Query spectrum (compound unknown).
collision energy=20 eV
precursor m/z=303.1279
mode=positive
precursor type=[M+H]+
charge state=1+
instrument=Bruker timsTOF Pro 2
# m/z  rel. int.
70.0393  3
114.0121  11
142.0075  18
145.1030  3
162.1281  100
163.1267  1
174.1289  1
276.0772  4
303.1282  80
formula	C15H18N4OS
groups	amide; thioether; benzene ring; pyrrolidine
smiles	Cc1ccccc1C1CCN(C(=O)CSc2nnc[nH]2)C1
name	1-[3-(2-methylphenyl)pyrrolidin-1-yl]-2-(4H-1,2,4-triazol-3-ylsulfanyl)ethan-1-one
